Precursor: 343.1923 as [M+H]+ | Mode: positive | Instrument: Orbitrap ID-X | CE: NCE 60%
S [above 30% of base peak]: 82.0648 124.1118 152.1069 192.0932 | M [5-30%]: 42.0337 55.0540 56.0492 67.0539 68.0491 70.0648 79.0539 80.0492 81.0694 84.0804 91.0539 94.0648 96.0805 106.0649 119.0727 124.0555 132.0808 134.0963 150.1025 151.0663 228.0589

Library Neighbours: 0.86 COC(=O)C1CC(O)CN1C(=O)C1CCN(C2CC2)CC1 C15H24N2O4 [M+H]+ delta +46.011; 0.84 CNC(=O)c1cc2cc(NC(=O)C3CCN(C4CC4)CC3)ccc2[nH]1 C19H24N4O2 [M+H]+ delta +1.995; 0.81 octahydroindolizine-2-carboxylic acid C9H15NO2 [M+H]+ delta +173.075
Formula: C19H23FN4O
Groups: amide, tertiary amine, benzene ring, piperidine, pyrazole, aryl fluoride
Smiles: Cc1cc(NC(=O)C2CCN(C3CC3)CC2)n(-c2ccccc2F)n1
